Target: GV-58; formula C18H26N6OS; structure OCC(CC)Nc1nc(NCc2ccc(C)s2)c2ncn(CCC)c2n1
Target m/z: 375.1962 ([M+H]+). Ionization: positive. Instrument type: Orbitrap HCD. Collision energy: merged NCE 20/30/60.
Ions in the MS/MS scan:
big peaks, 30-100%: 277.1776	265.1776	163.0729	111.0264
mid-size peaks, 5-30%: 375.1964	205.1200	193.1200	151.0729	134.0463
small peaks, 0-5%: 259.1670	217.1201	176.0935	95.0493	67.0543	55.0543
